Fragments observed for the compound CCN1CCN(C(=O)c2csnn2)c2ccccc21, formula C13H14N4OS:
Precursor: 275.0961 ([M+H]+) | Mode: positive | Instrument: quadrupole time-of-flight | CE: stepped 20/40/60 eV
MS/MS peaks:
106.0658[9]; 119.0614[11];
131.0616[13]; 132.0688[13];
133.0762[15]; 146.0843[14];
147.0921[100]; 155.0612[10];
156.0681[9]; 162.1156[77];
171.0920[12]; 199.0870[65];
214.1104[53]; 247.0905[25];
275.0966[14]
Collision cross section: 158.7
